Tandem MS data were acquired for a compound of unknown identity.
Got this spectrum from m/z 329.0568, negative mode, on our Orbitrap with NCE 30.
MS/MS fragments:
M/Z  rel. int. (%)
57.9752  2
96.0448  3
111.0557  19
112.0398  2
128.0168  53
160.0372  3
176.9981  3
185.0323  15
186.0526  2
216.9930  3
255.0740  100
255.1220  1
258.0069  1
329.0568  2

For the [M-H]- case the neutral comes to 329.0568 + 1.0073 = 330.0641 Da.
Accurate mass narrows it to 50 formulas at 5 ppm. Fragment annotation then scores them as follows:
C12H10N8O2S -2.0 ppm, 99%
C14H13F3N2O2S -2.7 ppm, 99%
C9H19N2O7PS -3.0 ppm, 99%
C10H19ClN2O6S -3.5 ppm, 99%
Both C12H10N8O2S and C14H13F3N2O2S rationalize the MS/MS pattern to the same extent, and the correct formula is C14H13F3N2O2S (-2.7 ppm, RDBE 8).
Observed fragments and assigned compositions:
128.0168 C5H6NOS-, loss of C9H6F3NO
96.0448 C5H6NO-, loss of C9H6F3NOS
Fragment-to-structure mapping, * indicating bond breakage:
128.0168 *Sc1nc(C)c(C)o1
96.0448 *c1nc(C)c(C)o1
Conclusion: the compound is Cc1nc(SCC(=O)Nc2cccc(C(F)(F)F)c2)oc1C, formula C14H13F3N2O2S.
